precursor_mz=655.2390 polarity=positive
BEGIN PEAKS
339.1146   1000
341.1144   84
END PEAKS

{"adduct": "[2M+Na]+", "formula": "C17H20N2O2S", "instrument": "Bruker timsTOF Pro 2", "collision_energy": "20/40/60 eV combined", "ccs": "251.4"}
